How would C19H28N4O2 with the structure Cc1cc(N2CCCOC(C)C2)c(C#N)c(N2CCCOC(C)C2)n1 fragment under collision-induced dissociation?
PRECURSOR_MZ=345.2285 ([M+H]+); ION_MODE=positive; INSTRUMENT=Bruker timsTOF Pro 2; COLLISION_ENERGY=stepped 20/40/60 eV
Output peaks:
173.0856 (9) C9H9N4+; 185.0852 (5) C10H9N4+; 201.1144 (10); 259.1562 (17); 287.1875 (18); 301.2032 (7); 345.2303 (100)
Ion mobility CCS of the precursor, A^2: 185.3
